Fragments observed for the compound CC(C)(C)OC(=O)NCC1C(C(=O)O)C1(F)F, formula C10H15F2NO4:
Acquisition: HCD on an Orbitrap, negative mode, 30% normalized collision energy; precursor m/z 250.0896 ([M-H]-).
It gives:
Dominant [above 30% of base peak] at m/z 41.9980 [CNO-] 73.0652 112.0197 132.0257.
Intermediate [5-30%] at m/z 57.0339 [C3H5O-] 84.0249 [C4H3FN-] 178.0057.
